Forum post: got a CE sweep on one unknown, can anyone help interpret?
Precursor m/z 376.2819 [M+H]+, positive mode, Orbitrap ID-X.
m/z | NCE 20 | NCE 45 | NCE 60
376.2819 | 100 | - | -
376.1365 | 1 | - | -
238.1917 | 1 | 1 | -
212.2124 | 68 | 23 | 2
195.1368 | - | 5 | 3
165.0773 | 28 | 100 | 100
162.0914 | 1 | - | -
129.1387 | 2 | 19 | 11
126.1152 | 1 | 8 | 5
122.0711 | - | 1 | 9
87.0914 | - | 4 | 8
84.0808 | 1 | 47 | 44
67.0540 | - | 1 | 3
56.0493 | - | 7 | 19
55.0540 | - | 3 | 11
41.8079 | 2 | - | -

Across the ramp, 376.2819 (C19H34N7O+) is the base peak at the low end and 165.0773 (C7H9N4O+) at the high end.
Q: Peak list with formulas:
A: 212.2124 C12H26N3+, 165.0773 C7H9N4O+, 129.1387 C7H17N2+, 84.0808 C5H10N+, 56.0493 C3H6N+, 55.0540 C4H7+
Q: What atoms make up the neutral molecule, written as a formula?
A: C19H33N7O
Q: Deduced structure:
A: CC(C)N1CCN(C2CCN(C(=O)NC3CCc4ncnn4C3)CC2)CC1
